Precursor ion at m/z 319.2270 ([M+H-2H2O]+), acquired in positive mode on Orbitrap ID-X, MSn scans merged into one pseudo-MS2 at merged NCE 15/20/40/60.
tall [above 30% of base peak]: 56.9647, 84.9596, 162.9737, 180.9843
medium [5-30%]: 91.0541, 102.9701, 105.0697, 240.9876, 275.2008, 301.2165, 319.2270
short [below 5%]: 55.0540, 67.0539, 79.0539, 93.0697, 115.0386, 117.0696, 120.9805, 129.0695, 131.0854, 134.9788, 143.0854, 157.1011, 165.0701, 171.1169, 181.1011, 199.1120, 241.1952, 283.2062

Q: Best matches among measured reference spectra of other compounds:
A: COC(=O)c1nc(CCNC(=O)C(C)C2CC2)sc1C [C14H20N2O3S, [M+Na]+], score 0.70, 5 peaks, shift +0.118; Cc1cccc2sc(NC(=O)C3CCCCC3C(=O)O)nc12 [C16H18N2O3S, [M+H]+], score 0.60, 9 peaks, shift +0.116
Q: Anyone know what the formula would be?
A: C20H34O5
Q: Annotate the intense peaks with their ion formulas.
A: 301.2165 C20H29O2+, 275.2008 C18H27O2+, 91.0541 C7H7+
Q: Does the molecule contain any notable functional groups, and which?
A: carboxylic acid; alcohol
Q: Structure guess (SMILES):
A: CCCCCC(O)C=CC1C(O)CC(O)C1CC=CCCCC(=O)O
Q: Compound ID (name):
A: (Z)-7-[(1R,3R,5S)-3,5-dihydroxy-2-[(E,3S)-3-hydroxyoct-1-enyl]cyclopentyl]hept-5-enoic acid
